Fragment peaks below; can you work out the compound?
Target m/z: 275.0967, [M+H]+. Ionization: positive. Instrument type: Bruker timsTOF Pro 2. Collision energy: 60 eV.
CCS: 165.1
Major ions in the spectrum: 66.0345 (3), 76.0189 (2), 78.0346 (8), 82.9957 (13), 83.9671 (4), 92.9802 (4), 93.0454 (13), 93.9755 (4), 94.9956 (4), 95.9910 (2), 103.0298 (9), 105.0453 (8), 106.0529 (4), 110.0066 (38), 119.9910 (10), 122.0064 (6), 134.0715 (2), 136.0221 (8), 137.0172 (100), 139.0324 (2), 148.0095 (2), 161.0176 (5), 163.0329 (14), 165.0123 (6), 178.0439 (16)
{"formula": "C13H14N4OS", "name": "6-(2,5-dihydro-1H-pyrrole-1-carbonyl)-2,5-dimethylthieno[2,3-d]pyrimidin-4-amine", "smiles": "Cc1nc(N)c2c(C)c(C(=O)N3CC=CC3)sc2n1"}
